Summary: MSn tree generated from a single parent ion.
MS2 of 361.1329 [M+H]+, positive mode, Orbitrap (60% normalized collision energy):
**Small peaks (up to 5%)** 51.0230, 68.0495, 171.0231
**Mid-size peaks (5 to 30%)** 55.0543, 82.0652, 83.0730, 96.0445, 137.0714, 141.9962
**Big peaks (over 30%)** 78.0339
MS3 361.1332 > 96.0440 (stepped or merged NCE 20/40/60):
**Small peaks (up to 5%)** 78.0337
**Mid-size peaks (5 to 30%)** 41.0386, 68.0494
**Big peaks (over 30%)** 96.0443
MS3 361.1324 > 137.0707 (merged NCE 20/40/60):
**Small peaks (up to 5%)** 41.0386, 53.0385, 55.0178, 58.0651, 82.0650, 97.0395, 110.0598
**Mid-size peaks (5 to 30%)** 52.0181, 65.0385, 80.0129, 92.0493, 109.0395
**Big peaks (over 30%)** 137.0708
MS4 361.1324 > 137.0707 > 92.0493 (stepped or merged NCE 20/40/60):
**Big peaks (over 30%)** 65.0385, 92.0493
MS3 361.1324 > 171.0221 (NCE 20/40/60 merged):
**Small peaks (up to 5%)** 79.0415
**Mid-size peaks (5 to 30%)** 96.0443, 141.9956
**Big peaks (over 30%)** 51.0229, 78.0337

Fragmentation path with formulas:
C17H21N4O3S+ -(C12H15N3O2S)-> C5H6NO+
C17H21N4O3S+ -(C10H12N2O2S)-> C7H9N2O+ -(CH3NO)-> C6H6N+
C17H21N4O3S+ -(C11H14N2O)-> C6H7N2O2S+
Formula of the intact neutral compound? C17H20N4O3S. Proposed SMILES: O=S(=O)(c1cccnc1)N1CCC(COc2ccc(C3CC3)nn2)C1.
